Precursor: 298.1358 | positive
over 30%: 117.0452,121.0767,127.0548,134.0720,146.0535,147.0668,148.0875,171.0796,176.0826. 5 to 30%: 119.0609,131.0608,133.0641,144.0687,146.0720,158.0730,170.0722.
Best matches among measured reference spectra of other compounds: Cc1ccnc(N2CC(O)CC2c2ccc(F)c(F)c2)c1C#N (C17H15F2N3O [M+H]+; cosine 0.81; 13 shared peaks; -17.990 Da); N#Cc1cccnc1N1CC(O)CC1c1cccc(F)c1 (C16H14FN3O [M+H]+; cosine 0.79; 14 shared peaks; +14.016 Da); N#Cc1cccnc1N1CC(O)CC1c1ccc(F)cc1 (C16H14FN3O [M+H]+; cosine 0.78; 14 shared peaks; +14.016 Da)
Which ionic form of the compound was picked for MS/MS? [M+H]+
Elemental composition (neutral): C17H16FN3O
Fragment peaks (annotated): 176.0826 C9H10N3O+, 148.0875 C8H10N3+, 147.0668 C9H9NO+, 146.0535 C10H7F+, 144.0687 C9H8N2+, 133.0641 C9H9O+, 131.0608 C8H7N2+, 117.0452 C7H5N2+
List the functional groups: alcohol, nitrile, benzene ring, pyridine, pyrrolidine, aryl fluoride
Structure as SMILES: Cc1ccnc(N2CC(O)CC2c2cccc(F)c2)c1C#N
Best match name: 2-[2-(3-fluorophenyl)-4-hydroxypyrrolidin-1-yl]-4-methylpyridine-3-carbonitrile
Which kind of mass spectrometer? Bruker timsTOF Pro 2
Energy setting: 40 eV
CCS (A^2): 167.9
